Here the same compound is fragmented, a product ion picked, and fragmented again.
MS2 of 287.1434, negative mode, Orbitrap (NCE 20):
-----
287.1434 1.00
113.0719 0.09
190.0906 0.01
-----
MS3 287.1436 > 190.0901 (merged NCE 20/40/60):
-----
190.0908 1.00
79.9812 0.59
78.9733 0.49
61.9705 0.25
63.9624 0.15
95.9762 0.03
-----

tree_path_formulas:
C13H23N2O3S- -(C5H7NO)-> C8H16NO2S-
- Adduct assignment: [M-H]-
- Formula: C13H24N2O3S
- Annotation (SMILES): O=C1CC(CNS(=O)(=O)CCC2CCCCC2)CN1
